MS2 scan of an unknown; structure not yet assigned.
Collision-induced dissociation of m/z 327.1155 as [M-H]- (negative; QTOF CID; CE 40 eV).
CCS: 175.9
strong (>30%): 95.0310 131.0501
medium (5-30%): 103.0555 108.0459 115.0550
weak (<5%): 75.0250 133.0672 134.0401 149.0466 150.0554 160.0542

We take [M-H]-, so the intact neutral weighs 327.1155 + 1.0073 = 328.1228 Da.
formula_candidates=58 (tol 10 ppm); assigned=C18H17FN2O3; error=+1.4 ppm; rdbe=11
Product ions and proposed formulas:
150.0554 C8H8NO2-, loss of C10H8FNO
131.0501 C9H7O-, loss of C9H9FN2O2
115.0550 C9H7-, loss of C9H9FN2O3
103.0555 C8H7-, loss of C10H9FN2O3
95.0310 C6H4F-, loss of C12H12N2O3
Here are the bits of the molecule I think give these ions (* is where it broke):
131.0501 *C1OCCc2ccccc21
103.0555 *CCc1ccccc1*
95.0310 *c1ccc(F)cc1
Conclusion: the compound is NC(=O)C(NC(=O)C1OCCc2ccccc21)c1ccc(F)cc1, formula C18H17FN2O3.
